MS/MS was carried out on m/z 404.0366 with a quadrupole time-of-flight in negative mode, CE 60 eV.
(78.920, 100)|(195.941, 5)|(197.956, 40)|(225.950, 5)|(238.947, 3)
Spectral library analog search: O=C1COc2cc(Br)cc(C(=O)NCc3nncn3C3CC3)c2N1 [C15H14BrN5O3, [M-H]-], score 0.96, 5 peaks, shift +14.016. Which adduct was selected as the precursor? [M-H]-. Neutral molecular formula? C16H16BrN5O3. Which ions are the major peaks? 197.956 C7H5BrNO-; 195.941 C7H3BrNO-; 78.920 Br-. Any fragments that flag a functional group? 78.920 = bromide. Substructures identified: amide; lactam; benzene ring; aryl bromide. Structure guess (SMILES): Cn1nc(C2CC2)nc1CNC(=O)c1cc(Br)cc2c1NC(=O)CO2.
